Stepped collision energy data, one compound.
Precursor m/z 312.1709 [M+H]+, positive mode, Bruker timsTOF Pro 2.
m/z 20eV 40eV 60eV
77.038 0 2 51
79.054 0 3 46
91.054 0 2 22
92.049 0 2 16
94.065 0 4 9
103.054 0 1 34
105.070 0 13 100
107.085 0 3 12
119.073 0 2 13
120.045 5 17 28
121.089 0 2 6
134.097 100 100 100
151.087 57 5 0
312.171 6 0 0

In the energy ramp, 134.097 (C9H12N+) starts as the base peak and 105.070 (C8H9+) ends as it.
{"formula": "C18H21N3O2", "smiles": "CNC(=O)c1ccc(NC(=O)CNc2cccc(C)c2C)cc1"}
